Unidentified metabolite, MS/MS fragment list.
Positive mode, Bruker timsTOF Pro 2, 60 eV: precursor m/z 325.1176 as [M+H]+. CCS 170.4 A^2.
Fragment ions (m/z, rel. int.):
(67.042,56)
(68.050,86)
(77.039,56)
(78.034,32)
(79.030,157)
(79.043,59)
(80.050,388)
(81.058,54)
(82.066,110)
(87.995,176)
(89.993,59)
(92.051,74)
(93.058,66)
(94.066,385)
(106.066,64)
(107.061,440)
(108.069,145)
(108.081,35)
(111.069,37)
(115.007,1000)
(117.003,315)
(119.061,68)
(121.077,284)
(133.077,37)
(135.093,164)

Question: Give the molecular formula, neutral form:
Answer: C13H17ClN6O2
Question: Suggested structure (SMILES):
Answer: COC1CN(C(=O)Cn2cc(Cl)cn2)CC1c1cn(C)nn1
